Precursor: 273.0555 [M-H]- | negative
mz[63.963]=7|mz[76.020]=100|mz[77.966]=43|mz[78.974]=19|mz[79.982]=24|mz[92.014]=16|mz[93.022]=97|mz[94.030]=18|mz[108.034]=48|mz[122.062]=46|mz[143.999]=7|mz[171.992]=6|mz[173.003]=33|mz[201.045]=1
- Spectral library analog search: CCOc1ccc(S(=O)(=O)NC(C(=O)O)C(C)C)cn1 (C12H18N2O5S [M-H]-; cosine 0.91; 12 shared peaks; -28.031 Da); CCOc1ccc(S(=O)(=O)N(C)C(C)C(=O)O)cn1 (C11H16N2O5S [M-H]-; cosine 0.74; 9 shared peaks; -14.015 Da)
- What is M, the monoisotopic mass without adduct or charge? 274.0623
- Top-ranked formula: C10H14N2O5S
- The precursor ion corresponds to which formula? C10H13N2O5S-
- The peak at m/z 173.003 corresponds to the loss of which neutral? C5H8O2
- Title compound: (2S)-2-(6-ethoxypyridine-3-sulfonamido)propanoic acid
- Any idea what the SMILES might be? CCOc1ccc(S(=O)(=O)NC(C)C(=O)O)cn1
- Which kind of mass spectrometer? Bruker timsTOF Pro 2
- CE: 60 eV
- CCS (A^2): 162.1
